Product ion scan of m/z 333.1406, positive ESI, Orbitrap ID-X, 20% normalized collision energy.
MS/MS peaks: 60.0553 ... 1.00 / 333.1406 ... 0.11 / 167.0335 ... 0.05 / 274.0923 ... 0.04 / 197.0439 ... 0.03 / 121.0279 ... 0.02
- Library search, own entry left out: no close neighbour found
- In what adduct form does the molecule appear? [M+H]+
- Neutral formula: C12H20N4O7
- Annotate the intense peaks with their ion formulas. 274.0923 C11H16NO7+; 167.0335 C8H7O4+; 60.0553 CH6N3+
- What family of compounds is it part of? Carboxylic acids and derivatives / Carboxylic acid derivatives
- Give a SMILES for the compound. CC(=O)NC1C(N=C(N)N)C=C(C(=O)O)OC1C(O)C(O)CO
- What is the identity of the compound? Zanamivir
